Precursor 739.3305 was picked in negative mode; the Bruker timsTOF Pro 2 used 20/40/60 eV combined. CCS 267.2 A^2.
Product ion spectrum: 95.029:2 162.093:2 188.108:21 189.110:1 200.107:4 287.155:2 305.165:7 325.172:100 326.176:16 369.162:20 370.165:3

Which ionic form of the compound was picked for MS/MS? [2M-H]-. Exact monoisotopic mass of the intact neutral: 370.1693. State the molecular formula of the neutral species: C21H23FN2O3. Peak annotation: 369.162 C21H22FN2O3-; 325.172 C20H22FN2O-; 188.108 C12H14NO-. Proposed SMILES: c1ccc(CN2CCCC(C(=O)NC(C(=O)O)c3ccccc3)C2)cc1F.
